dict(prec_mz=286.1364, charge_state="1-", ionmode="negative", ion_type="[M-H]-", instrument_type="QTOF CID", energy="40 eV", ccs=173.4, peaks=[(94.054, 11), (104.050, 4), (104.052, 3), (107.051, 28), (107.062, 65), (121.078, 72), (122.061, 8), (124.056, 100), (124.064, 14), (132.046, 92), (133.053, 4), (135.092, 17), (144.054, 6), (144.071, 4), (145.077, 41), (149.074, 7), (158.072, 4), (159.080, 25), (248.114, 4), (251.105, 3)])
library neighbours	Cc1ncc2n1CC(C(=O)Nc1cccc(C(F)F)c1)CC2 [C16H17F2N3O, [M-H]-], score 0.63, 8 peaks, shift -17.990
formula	C16H18FN3O
smiles	Cc1ccc(F)c(NC(=O)C2CCc3cnc(C)n3C2)c1
